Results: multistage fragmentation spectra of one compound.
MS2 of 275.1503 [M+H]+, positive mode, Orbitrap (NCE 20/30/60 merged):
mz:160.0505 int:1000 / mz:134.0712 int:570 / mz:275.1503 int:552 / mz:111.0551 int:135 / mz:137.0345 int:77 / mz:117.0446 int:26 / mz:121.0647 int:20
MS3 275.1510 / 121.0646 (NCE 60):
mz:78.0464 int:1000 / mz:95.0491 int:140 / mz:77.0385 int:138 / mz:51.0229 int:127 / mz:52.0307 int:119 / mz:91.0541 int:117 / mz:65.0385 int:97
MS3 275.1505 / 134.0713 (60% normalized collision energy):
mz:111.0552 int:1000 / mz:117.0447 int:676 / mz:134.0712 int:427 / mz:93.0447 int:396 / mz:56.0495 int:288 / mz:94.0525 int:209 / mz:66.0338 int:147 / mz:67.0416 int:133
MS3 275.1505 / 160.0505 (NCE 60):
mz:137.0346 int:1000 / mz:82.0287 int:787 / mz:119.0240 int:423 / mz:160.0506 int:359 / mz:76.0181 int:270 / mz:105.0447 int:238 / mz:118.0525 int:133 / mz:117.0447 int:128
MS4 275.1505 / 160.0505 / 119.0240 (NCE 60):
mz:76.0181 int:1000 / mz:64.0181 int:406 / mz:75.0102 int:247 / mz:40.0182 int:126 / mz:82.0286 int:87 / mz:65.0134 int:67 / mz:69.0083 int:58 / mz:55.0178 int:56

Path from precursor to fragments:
C14H19N4O2+, minus C7H11NO2 gives C7H8N3+
C14H19N4O2+, minus C6H13NO gives C8H6N3O+, minus C2H3N gives C6H3N2O+
Formula: C14H18N4O2
Smiles: CC1(NC(=O)Nc2ccn3ccnc3c2)CCCOC1
